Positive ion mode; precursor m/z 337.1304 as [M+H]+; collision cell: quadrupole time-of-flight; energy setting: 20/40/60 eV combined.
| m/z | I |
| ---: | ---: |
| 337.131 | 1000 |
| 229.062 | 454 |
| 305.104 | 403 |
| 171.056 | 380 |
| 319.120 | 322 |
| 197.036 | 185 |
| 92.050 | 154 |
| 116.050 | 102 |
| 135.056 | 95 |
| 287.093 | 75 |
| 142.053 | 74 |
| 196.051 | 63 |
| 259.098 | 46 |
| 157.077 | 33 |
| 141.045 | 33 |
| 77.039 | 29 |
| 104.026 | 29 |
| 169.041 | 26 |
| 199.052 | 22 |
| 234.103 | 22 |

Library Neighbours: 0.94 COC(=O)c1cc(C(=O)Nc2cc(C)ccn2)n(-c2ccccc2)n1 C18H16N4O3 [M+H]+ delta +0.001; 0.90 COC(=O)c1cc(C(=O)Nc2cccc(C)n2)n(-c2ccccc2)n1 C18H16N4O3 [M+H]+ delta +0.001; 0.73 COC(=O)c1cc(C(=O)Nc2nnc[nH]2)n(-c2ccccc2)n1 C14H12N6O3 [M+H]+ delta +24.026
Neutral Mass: 336.1222
Formula: C18H16N4O3
Neutral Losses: H2O (water) to 319.120, CH4O (methanol) to 305.104
Name: methyl 5-[(5-methylpyridin-2-yl)carbamoyl]-1-phenyl-1H-pyrazole-3-carboxylate
Smiles: COC(=O)c1cc(C(=O)Nc2ccc(C)cn2)n(-c2ccccc2)n1
